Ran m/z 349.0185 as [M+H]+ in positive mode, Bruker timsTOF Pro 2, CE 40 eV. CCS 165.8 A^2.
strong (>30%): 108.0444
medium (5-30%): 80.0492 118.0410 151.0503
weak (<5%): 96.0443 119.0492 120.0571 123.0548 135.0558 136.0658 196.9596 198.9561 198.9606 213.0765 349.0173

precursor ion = C15H14BrN2O3+
fragments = 118.0410 C8H6O+; 108.0444 C6H6NO+; 80.0492 C5H6N+
formula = C15H13BrN2O3
rdbe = 10
groups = amide; phenol; benzene ring; pyridine; aryl bromide
smiles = O1c2ccc(Br)cc2CC1C(=O)NCc1ccc(O)nc1
